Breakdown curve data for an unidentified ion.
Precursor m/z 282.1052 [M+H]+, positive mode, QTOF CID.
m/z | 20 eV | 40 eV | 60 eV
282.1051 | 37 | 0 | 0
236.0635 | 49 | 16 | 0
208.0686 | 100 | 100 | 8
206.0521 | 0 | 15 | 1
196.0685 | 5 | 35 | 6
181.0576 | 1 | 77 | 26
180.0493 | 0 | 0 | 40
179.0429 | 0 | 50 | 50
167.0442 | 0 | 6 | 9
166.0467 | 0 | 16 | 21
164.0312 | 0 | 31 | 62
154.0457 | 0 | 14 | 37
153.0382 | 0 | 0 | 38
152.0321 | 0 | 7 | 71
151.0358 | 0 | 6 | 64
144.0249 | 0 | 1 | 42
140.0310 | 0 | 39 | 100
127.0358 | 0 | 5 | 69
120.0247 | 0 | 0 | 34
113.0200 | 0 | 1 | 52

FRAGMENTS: 236.0635 C11H8F2N3O+; 208.0686 C10H8F2N3+; 206.0521 C10H6F2N3+; 196.0685 C9H8F2N3+; 181.0576 C9H7F2N2+; 180.0493 C9H6F2N2+; 179.0429 C9H5F2N2+; 164.0312 C9H4F2N+
FORMULA: C13H13F2N3O2
SMILES: CCOCC(=O)Nc1cc(-c2cccc(F)c2F)n[nH]1
